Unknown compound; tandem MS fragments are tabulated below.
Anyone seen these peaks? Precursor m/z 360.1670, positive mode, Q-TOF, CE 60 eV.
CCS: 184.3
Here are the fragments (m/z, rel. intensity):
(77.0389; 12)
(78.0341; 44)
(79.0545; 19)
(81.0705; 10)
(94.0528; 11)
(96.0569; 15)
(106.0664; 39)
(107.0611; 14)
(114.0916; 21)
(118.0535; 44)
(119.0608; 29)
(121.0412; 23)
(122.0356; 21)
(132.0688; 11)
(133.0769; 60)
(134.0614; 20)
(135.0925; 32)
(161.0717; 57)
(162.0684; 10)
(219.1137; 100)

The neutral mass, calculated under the [M+H]+ assumption, is 360.1670 - 1.0073 = 359.1597 Da.
Candidates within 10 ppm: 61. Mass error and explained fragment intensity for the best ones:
C17H21N5O4 +1.0 ppm, 100%
C14H22FN5O5 -2.2 ppm, 100%
C12H22ClN9O2 +3.4 ppm, 100%
Fragment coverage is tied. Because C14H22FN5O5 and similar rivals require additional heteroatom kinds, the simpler C17H21N5O4 is chosen (+1.0 ppm; RDBE 10).
Consistent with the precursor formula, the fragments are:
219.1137 C12H15N2O2+, loss of C5H7N3O2
161.0717 C9H9N2O+, loss of C8H13N3O3
135.0925 C8H11N2+, loss of C9H11N3O4
133.0769 C8H9N2+, loss of C9H13N3O4
119.0608 C7H7N2+, loss of C10H15N3O4
118.0535 C7H6N2+, loss of C10H16N3O4
78.0341 C5H4N+, loss of C12H18N4O4
Candidate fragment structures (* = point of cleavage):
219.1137 *C(=O)c1ccc(N2CC(C)OC(C)C2)nc1
78.0341 *c1ccc(*)nc1
Hence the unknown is CC1CN(c2ccc(C(=O)Nc3ccn(CC(=O)O)n3)cn2)CC(C)O1, corresponding to C17H21N5O4.
